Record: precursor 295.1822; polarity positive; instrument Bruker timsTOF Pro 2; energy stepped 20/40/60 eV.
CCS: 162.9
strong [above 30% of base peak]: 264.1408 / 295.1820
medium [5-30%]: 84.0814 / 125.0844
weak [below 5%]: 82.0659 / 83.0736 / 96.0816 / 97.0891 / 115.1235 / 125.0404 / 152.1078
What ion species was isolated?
[M+H]+
Which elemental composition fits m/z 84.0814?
C5H10N+
What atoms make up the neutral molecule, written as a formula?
C16H23FN2O2
What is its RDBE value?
6
What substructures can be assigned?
amide; secondary amine; benzene ring; pyrrolidine; aryl fluoride
What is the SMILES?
CNCC1CCCN1C(=O)CCCOc1ccccc1F
